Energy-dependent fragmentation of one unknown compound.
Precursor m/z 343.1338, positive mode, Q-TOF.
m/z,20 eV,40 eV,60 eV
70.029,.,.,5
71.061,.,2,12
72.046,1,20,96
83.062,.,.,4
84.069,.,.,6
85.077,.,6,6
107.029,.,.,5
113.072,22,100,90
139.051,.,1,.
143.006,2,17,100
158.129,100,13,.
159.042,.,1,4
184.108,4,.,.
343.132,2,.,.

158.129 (C7H16N3O+) dominates at low energy and 143.006 (C7H5ClF+) at high energy.
ADDUCT: [M+H]+
FORMULA: C15H20ClFN4O2
SMILES: CN(C)C(=O)N1CCN(C(=O)NCc2ccc(Cl)cc2F)CC1
